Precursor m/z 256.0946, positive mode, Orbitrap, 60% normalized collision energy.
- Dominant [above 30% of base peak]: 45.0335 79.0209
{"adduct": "[M+Na]+", "neutral_mass": "233.1052", "candidate_formulas": "C13H15NO3 (+0.8 ppm), C11H17F2NS (+1.7 ppm), C6H15N7OS (-2.1 ppm), C10H16FNO4 (-4.1 ppm), C8H16ClN5O (+4.5 ppm)", "formula": "C13H15NO3", "fragments": "45.0335 C2H5O+", "smiles": "O=C(O)c1ccc(CN2CCCCC2=O)cc1", "name": "4-[(2-oxopiperidin-1-yl)methyl]benzoic acid"}
